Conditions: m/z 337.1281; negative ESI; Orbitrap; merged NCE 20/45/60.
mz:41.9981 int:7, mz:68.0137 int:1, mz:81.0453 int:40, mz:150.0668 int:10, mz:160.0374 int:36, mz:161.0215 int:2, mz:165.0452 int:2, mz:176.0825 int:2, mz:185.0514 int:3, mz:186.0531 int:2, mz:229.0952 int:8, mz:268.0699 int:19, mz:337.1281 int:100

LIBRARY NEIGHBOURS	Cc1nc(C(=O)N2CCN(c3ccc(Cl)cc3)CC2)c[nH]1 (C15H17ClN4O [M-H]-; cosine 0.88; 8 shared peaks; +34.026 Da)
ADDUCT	[M-H]-
CANDIDATE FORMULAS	C16H17F3N4O (-0.2 ppm), C11H23FN6OS2 (-1.5 ppm), C12H19N8O2P (-4.4 ppm); 29 CHNOPSFCl formulas within 5 ppm
FORMULA	C16H17F3N4O
SMILES	Cc1ncc(C(=O)N2CCN(c3cccc(C(F)(F)F)c3)CC2)[nH]1
